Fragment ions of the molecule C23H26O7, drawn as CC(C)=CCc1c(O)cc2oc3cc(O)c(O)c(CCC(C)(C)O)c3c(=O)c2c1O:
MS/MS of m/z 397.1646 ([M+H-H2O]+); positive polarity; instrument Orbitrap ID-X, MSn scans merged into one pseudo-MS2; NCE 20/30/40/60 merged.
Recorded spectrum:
S, > 30 %:
257.044 / 285.039 / 341.102
M, 5–30 %:
201.054 / 229.050 / 397.165
W, ≤ 5 %:
65.038 / 117.070 / 137.023 / 145.065 / 165.018 / 173.060 / 203.034 / 286.047 / 294.053 / 308.068 / 323.091
